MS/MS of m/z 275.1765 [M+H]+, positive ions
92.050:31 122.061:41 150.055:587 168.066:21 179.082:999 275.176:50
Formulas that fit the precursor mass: C13H23FN2O3 (-0.2 ppm), C14H27O3P (-2.0 ppm), C16H22N2O2 (+4.0 ppm), C13H26N2O2S (-8.3 ppm), C11H22F4N2O (+8.7 ppm); 10 CHNOPSFCl formulas within 10 ppm. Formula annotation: C16H22N2O2. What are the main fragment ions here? 179.082 C9H11N2O2+; 150.055 C8H8NO2+; 122.061 C7H8NO+; 92.050 C6H6N+. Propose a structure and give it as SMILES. COc1cc(C)cnc1C(=O)N1CC(C)(C)C1C1CC1. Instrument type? Bruker timsTOF Pro 2. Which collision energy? 20 eV. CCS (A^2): 164.2.
